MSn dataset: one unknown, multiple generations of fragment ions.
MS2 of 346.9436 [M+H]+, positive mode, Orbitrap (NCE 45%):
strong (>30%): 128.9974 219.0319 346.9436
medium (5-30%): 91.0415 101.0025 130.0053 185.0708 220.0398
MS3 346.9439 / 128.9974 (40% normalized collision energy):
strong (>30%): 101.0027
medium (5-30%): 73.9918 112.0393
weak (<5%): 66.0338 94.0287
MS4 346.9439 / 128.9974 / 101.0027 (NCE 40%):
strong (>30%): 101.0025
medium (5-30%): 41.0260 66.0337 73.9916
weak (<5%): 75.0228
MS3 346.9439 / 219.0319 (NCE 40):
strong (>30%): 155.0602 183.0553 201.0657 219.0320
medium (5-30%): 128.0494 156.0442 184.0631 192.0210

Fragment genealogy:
C11H9ClIN2O+, minus C6H5IN gives C5H4ClNO+, minus CO gives C4H4ClN+
C11H9ClIN2O+, minus HI gives C11H8ClN2O+
Best-fit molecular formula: C11H8ClIN2O
Give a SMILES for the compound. Cc1nc(I)ccc1Oc1ccnc(Cl)c1
